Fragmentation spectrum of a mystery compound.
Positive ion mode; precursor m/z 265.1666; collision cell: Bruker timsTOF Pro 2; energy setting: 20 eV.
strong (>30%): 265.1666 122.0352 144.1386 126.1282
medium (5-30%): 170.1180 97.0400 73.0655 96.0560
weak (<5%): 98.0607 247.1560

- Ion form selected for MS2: [M+H]+
- m/z 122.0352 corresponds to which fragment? C5H4N3O+
- Identify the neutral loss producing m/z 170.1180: C4H5N3
- Based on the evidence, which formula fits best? C13H20N4O2
- Substructure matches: urea, morpholine, pyrimidine
- Write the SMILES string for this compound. CC1(C)CN(C(=O)Nc2ccncn2)CC(C)(C)O1
